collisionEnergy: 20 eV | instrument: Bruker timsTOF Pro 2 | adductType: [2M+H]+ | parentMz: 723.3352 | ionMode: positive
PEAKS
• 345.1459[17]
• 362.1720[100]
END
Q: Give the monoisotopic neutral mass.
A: 361.1638
Q: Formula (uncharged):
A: C18H23N3O5
Q: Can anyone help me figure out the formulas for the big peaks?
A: 362.1720 C18H24N3O5+
